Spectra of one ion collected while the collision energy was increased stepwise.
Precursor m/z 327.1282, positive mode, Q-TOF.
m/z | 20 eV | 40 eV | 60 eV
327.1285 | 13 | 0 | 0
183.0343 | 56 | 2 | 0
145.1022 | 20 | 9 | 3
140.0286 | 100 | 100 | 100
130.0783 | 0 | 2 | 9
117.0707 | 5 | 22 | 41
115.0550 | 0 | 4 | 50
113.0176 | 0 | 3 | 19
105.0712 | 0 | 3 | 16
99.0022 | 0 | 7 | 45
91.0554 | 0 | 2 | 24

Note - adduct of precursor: [M+H]+. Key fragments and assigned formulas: 183.0343 C6H7N4OS+, 145.1022 C11H13+, 140.0286 C5H6N3S+, 117.0707 C9H9+, 115.0550 C9H7+, 113.0176 C4H5N2S+, 105.0712 C8H9+, 91.0554 C7H7+. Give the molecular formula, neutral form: C17H18N4OS. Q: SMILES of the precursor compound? Cc1ccccc1C1(NC(=O)Nc2snc(C)c2C#N)CCC1.
